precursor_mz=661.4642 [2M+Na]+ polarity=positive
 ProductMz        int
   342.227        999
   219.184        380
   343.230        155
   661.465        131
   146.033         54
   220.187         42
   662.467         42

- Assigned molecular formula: C17H29N5O
- Major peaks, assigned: 342.227 C17H29N5NaO+; 219.184 C12H24N2Na+; 146.033 C5H5N3NaO+
- Give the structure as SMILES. Cn1ccc(NC(=O)N2CCCN(CC3CCCCC3)CC2)n1
- Record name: 4-(cyclohexylmethyl)-N-(1-methyl-1H-pyrazol-3-yl)-1,4-diazepane-1-carboxamide
- Which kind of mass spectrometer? Bruker timsTOF Pro 2
- Energy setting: stepped 20/40/60 eV
- Collision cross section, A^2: 263.4
